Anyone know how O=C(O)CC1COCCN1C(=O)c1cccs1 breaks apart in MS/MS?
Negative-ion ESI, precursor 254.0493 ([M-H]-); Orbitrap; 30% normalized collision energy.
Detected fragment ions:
57.0341: 43 [C3H5O-], 82.9957: 100 [C4H3S-], 210.0596: 8 [C10H12NO2S-]
